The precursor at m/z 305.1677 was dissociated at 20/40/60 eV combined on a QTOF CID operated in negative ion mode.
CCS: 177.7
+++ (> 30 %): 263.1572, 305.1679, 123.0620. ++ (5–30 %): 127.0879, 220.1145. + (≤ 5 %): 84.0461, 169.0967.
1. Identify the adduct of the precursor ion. [M-H]-
2. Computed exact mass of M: 306.1744
3. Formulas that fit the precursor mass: C17H23FN2O2 (+2.0 ppm), C16H28ClFO2 (-4.0 ppm), C17H26N2OS (-5.3 ppm), C12H23F5N2O (+6.3 ppm), C14H27FN2O2S (-9.0 ppm); 17 CHNOPSFCl formulas within 10 ppm
4. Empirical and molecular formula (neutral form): C17H23FN2O2
5. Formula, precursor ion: C17H22FN2O2-
6. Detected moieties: amide, benzene ring, pyrrolidine, aryl fluoride
7. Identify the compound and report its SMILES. CC(=O)N1CCC(C)(C(=O)NCCc2ccc(F)cc2C)C1
